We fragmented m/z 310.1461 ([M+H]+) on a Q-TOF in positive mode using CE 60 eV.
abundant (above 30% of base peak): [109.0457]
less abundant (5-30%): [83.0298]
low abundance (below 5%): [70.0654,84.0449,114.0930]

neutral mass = 309.1376
formula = C16H20FNO4
fragments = 109.0457 C7H6F+
diagnostic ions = 109.0457 = fluorobenzyl
name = 3-[2-(2-fluorophenyl)-N-(oxan-4-yl)acetamido]propanoic acid
smiles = c1cccc(F)c1CC(=O)N(CCC(=O)O)C1CCOCC1
